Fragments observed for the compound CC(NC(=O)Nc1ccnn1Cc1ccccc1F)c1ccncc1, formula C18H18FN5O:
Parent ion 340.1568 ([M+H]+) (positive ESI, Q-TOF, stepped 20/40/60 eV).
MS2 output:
**strong (above 30% of base peak)** 340.157 / 192.094 / 149.072 / 109.045
**medium (5-30%)** 134.048 / 107.073 / 79.042
**weak (below 5%)** 257.109 / 121.077
